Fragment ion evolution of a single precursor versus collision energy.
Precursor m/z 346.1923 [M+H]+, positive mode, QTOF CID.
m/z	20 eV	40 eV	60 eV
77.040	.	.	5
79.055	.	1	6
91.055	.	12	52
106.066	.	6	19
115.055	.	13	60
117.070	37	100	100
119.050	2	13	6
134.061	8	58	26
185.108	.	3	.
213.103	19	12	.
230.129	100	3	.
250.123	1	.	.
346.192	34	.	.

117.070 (C9H9+) becomes the base peak at high energy, while 230.129 (C13H16N3O+) holds that role at low energy.
1. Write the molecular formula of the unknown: C22H23N3O
2. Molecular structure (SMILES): Cc1cc(C)n(Cc2cccc(C(=O)NC3CCc4ccccc43)c2)n1
